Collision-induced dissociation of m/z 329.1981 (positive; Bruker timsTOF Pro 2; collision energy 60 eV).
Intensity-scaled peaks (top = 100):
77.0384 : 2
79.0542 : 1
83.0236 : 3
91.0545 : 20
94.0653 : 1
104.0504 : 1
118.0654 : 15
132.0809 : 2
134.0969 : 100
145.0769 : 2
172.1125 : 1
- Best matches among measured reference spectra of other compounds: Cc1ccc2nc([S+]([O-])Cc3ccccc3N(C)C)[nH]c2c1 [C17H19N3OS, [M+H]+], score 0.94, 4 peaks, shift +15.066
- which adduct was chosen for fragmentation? [M+H]+
- Possible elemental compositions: C10H26ClFN8O (+1.9 ppm), C18H24N4O2 (+2.7 ppm), C13H25ClN8 (+5.3 ppm), C12H29ClN4O4 (+9.4 ppm); 29 CHNOPSFCl formulas within 10 ppm
- Which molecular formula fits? C18H24N4O2
- Predicted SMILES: n1oc(C2CCCN(C(=O)C(c3ccccc3)N(C)C)C2)nc1C
